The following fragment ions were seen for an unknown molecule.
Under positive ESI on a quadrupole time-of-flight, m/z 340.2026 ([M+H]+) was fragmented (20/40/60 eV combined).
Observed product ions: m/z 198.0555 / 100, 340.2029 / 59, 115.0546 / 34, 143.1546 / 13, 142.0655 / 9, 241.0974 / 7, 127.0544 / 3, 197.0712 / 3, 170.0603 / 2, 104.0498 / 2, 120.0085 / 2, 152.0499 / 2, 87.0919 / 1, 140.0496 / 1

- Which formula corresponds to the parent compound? C20H25N3O2
- Structure, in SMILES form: CC(C)CN1CCN(C(=O)c2ccc(-c3ccccc3)[nH]c2=O)CC1
